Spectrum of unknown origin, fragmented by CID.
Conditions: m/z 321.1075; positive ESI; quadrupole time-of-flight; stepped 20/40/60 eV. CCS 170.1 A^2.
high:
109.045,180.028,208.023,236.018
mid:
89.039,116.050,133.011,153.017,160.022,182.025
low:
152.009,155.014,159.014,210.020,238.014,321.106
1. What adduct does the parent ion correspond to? [M+H]+
2. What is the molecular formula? C16H17FN2O2S
3. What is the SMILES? O=C(Cn1c(-c2ccccc2F)csc1=O)NCC1CCC1
